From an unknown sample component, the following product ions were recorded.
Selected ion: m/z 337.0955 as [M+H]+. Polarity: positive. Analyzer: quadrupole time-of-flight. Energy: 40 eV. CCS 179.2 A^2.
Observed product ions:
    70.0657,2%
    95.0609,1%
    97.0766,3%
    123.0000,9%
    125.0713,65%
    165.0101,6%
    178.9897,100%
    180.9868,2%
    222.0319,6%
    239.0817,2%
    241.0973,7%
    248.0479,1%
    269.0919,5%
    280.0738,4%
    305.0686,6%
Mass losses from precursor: CH4O (methanol) to 305.0686. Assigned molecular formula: C16H17ClN2O4. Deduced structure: COCCN1CCN(C(=O)c2oc3ccccc3c2Cl)CC1=O.
